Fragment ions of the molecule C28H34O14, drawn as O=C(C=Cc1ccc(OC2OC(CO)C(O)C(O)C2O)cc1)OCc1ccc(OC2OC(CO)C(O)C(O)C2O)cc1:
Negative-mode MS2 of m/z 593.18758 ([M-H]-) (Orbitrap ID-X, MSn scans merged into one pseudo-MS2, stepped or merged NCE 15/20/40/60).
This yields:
+ [below 5%]: [117.03460	118.04243	145.02943	325.09191]
++ [5-30%]: [431.13394]
+++ [above 30% of base peak]: [119.05009	163.03968]
